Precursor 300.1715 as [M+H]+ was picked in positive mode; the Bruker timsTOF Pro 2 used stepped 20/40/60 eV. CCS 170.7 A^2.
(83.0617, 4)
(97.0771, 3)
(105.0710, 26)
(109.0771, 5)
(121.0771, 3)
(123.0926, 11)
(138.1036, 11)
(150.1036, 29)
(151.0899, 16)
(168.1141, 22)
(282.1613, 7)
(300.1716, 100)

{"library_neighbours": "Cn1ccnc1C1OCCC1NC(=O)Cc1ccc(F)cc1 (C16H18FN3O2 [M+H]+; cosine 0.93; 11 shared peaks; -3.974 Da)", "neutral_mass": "299.1634", "candidate_formulas": "C12H24F3N3S (-0.3 ppm), C14H22FN3O3 (-1.0 ppm), C17H21N3O2 (+2.8 ppm), C9H26ClN7S (-5.6 ppm); 21 CHNOPSFCl formulas within 10 ppm", "formula": "C17H21N3O2", "smiles": "Cc1ccccc1CC(=O)NC1CCOC1c1nccn1C"}
